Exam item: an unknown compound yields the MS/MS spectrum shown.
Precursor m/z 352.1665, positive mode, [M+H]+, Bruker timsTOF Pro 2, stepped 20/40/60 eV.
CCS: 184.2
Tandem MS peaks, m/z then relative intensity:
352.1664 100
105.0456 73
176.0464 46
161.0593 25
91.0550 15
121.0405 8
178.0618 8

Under [M+H]+, neutral M equals 352.1665 - 1.0073 = 351.1592 Da.
Considering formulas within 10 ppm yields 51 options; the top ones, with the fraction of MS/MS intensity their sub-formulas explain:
C17H22FN3O4 -0.6 ppm, 100%
C13H21N9OS +0.7 ppm, 100%
C20H21N3O3 +2.7 ppm, 100%
Parsimony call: C20H21N3O3 (+2.7 ppm, RDBE 12) beats C17H22FN3O4, which covers the fragments equally but needs more heteroatom kinds.
My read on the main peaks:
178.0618 C8H8N3O2+, loss of C12H14O
176.0464 C8H6N3O2+, loss of C12H16O
161.0593 C10H9O2+, loss of C10H13N3O
91.0550 C7H7+, loss of C13H15N3O3; benzyl/tropylium
Annotated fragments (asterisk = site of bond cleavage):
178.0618 *OCc1nc(-c2cccnc2)no1
176.0464 *OCc1nc(-c2cccnc2)no1
161.0593 *OC(=O)C(c1ccccc1)C(*)C
91.0550 *C(*)c1ccccc1
The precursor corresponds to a C20H21N3O3 species with structure C(C)C(C)C(C(=O)OCc1nc(-c2cccnc2)no1)c1ccccc1.
